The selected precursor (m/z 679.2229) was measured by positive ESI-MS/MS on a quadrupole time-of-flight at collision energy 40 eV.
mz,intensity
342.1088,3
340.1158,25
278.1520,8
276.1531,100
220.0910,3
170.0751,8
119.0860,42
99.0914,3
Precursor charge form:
[2M+H]+
Elemental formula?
C15H21N3O2S2
Top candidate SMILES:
c1ccc(C)c(CS(=O)(=O)c2nnc(NCC(C)C)s2)c1C
Which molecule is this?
5-[(2,6-dimethylphenyl)methanesulfonyl]-N-(2-methylpropyl)-1,3,4-thiadiazol-2-amine
